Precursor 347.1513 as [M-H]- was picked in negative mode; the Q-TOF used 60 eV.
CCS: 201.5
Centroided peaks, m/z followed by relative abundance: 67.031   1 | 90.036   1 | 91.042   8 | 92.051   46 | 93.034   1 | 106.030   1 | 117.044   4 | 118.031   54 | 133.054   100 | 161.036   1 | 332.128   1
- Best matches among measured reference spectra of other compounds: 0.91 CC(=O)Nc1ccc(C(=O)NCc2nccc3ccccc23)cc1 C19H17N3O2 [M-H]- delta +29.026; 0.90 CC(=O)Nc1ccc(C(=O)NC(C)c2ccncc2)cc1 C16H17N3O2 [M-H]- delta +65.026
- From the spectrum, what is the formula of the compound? C20H20N4O2
- What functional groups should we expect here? amide; benzene ring; imidazole
- Structure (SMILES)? CC(=O)Nc1ccc(C(=O)NC(C)c2ccc(-n3ccnc3)cc2)cc1
